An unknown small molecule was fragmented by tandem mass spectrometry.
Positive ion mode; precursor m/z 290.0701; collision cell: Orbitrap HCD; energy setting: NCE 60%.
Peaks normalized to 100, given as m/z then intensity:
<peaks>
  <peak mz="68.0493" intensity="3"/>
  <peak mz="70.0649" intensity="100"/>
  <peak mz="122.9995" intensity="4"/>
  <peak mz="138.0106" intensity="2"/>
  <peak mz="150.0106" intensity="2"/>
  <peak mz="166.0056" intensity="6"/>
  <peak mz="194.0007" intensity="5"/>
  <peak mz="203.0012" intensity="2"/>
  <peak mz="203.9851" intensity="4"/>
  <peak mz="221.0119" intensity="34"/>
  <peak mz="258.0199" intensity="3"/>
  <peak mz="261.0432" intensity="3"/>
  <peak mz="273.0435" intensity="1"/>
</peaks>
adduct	[M+H]+
formula	C14H12ClN3O2
smiles	O=c1nc(C2CCCN2)[nH]c2c1oc1ccc(Cl)cc12
